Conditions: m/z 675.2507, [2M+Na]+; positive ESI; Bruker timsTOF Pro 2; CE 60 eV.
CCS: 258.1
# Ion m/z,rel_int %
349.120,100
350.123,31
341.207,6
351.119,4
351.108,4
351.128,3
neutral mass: 326.1300
formula: C15H22N2O4S
precursor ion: C30H44N4NaO8S2+
